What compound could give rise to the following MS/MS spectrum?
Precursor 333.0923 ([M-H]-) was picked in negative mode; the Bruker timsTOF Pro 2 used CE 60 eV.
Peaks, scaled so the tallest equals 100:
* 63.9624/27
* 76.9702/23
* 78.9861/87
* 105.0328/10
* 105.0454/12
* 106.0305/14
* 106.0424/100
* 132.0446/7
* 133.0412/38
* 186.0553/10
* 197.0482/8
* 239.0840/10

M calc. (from [M-H]-): 333.0923 + 1.0073 = 334.0996 Da
90 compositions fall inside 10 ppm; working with C16H18N2O4S (+2.5 ppm; RDBE 9).
Fragment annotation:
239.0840 C14H11N2O2-, loss of C2H6O2S
133.0412 C7H5N2O-, loss of C9H12O3S
106.0424 C7H6O-, loss of C9H11N2O3S
105.0454 C6H5N2-, loss of C10H12O4S
78.9861 CH3O2S-, loss of C15H14N2O2
76.9702 CHO2S-, loss of C15H16N2O2
63.9624 O2S-, loss of C16H17N2O2
Fragment-to-structure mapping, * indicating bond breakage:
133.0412 *Nc1ccc(NC(*)=O)cc1
105.0454 *Nc1ccc(N*)cc1
78.9861 *S(C)(=O)=O
76.9702 *S(C)(=O)=O
Correct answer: COc1cc(C(=O)Nc2ccc(NS(C)(=O)=O)cc2)ccc1C with formula C16H18N2O4S
